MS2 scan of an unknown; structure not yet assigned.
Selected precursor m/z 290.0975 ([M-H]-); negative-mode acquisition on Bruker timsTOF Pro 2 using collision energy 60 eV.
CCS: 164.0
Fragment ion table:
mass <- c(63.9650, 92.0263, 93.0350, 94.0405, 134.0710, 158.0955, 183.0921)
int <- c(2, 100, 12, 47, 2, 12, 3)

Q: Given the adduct [M-H]-, what is the neutral mass? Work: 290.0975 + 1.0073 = 291.1048 Da.
Of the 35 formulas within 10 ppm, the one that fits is C14H17N3O2S (+2.2 ppm, RDBE 8).
Peak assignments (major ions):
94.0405 C4H4N3-, loss of C10H12O2S
92.0263 C4H2N3-, loss of C10H14O2S
Proposed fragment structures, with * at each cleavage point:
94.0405 *Nc1cnccn1
92.0263 *Nc1cnccn1
Spectrum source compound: Cc1cc(C)c(C)c(S(=O)(=O)Nc2cnccn2)c1C, C14H17N3O2S.
